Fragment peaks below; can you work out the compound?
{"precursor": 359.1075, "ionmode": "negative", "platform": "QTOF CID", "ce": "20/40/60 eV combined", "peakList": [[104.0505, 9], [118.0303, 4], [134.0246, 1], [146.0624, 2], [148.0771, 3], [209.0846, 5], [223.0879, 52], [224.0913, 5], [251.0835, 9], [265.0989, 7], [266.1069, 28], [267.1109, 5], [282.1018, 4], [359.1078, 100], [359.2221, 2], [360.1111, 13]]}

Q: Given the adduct [M-H]-, what is the neutral mass? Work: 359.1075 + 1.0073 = 360.1148 Da.
Of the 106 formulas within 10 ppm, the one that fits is C18H20N2O4S (+1.1 ppm, RDBE 10).
Here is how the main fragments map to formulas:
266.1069 C16H14N2O2-, loss of C2H5O2S
265.0989 C16H13N2O2-, loss of C2H6O2S
251.0835 C15H11N2O2-, loss of C3H8O2S
223.0879 C14H11N2O-, loss of C4H8O3S
104.0505 C7H6N-, loss of C11H13NO4S
Substructures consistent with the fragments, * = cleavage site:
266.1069 *c1ccc(NC(=O)c2ccc(CNC(C)=O)cc2)cc1
265.0989 *c1ccc(NC(=O)c2ccc(CNC(C)=O)cc2)cc1
251.0835 *C(=O)NCc1ccc(C(=O)Nc2ccc(*)cc2)cc1
223.0879 *NCc1ccc(C(=O)Nc2ccc(*)cc2)cc1
Pretty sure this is 4-(acetamidomethyl)-N-[4-(ethanesulfonyl)phenyl]benzamide, C18H20N2O4S, SMILES CCS(=O)(=O)c1ccc(NC(=O)c2ccc(CNC(C)=O)cc2)cc1.
